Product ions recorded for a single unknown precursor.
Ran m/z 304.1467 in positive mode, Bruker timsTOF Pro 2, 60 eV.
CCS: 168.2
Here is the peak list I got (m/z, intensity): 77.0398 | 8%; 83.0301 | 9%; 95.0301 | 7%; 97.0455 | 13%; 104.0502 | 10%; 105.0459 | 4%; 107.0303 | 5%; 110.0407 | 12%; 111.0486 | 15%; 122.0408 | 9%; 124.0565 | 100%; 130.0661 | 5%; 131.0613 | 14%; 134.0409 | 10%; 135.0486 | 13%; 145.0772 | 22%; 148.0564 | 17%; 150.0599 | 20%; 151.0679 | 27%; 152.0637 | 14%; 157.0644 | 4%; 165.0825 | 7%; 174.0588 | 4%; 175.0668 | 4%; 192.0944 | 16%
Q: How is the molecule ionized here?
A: [M+H]+
Q: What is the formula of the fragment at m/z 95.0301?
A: C6H4F+
Q: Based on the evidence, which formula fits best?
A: C16H18FN3O2
Q: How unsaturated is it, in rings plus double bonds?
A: 9
Q: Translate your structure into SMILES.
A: Cc1cc(NC(=O)C2CCOCC2)n(-c2ccccc2F)n1
Q: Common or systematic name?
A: N-[1-(2-fluorophenyl)-3-methyl-1H-pyrazol-5-yl]oxane-4-carboxamide
